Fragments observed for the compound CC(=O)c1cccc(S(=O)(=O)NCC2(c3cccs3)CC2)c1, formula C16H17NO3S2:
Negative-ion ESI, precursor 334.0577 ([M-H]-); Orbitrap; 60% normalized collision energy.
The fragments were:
[41.0027,4] [C2HO-]
[63.9619,9] [O2S-]
[64.9697,25] [HO2S-]
[79.9805,5] [H2NO2S-]
[82.9955,24] [C4H3S-]
[92.0499,3]
[119.0495,100] [C8H7O-]
[121.0111,3] [C7H5S-]
[122.0188,8] [C7H6S-]
[123.0267,95] [C7H7S-]
[134.0604,38]
[135.0444,8]
[166.0084,3] [C8H6O2S-]
[183.0112,63] [C8H7O3S-]
[198.0220,25] [C8H8NO3S-]
